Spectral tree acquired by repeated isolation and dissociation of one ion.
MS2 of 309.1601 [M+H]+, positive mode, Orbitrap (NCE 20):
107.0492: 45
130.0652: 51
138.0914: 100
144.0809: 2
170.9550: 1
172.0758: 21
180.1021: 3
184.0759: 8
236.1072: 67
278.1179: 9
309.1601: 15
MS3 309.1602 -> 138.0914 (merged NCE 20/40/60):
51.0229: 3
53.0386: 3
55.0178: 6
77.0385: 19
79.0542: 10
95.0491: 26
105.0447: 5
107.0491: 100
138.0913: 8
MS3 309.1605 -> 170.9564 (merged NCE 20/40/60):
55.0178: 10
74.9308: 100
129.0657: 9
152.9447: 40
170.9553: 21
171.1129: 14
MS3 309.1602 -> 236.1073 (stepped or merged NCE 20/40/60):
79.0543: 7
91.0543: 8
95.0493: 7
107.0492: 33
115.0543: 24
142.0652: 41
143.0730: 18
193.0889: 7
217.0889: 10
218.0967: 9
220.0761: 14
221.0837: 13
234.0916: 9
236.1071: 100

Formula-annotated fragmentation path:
C19H21N2O2+ -(C11H9NO)-> C8H12NO+
- Anyone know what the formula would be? C19H20N2O2
- Molecular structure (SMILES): CN(Cc1cccc(O)c1)C(=O)CCc1c[nH]c2ccccc12
